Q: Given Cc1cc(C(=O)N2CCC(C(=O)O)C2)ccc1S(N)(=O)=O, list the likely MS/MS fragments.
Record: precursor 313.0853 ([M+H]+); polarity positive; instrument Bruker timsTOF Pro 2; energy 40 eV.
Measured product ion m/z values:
Strong: m/z 198.0230
Medium: m/z 135.0446; 89.0392; 153.0009; 170.0279; 134.0607; 123.0446; 122.0606
Weak: m/z 107.0495; 105.0337; 77.0392; 125.0059
CCS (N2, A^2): 174.9
